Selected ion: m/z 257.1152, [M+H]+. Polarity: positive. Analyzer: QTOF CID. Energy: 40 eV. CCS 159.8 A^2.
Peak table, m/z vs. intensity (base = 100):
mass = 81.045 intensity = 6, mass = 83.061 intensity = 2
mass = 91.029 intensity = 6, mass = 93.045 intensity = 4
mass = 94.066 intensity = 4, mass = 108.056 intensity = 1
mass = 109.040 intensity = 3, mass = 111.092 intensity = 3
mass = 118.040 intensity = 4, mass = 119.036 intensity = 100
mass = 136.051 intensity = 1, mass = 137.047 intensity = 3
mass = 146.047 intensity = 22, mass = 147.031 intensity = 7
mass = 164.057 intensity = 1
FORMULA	C12H12N6O
NAME	rac-N-[(1R,3S)-3-cyanocyclopentyl]-1H-[1,2,3]triazolo[4,5-b]pyridine-5-carboxamide
SMILES	N#CC1CCC(NC(=O)c2ccc3[nH]nnc3n2)C1
